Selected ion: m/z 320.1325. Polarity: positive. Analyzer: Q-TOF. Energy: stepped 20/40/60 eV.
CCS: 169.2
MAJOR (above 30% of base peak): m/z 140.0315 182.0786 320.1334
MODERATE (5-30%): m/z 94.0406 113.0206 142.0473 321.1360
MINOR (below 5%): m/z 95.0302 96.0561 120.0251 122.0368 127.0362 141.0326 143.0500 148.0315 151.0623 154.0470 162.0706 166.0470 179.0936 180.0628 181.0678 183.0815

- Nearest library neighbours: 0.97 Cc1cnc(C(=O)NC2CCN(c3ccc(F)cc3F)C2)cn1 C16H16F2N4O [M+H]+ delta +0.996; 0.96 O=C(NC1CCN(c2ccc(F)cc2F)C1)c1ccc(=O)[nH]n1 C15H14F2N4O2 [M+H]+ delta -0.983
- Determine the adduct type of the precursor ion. [M+H]+
- Possible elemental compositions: C15H15F2N5O (+2.4 ppm), C13H20F2N3O2P (-2.8 ppm), C14H20ClF2N3O (-3.4 ppm), C12H22ClN5OS (+5.8 ppm), C14H19F2NO5 (+6.6 ppm); 40 CHNOPSFCl formulas within 10 ppm
- Molecular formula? C15H15F2N5O
- Assign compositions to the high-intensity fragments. 182.0786 C10H10F2N+, 142.0473 C7H6F2N+, 140.0315 C7H4F2N+, 122.0368 C5H4N3O+, 113.0206 C6H3F2+
- Tentative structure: Nc1nccnc1C(=O)NC1CCN(c2ccc(F)cc2F)C1
